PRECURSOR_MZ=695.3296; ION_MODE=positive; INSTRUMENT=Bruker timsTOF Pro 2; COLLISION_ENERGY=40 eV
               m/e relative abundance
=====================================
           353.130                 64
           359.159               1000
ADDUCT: [2M+Na]+
FORMULA: C18H20N6O
PRECURSOR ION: C36H40N12NaO2+
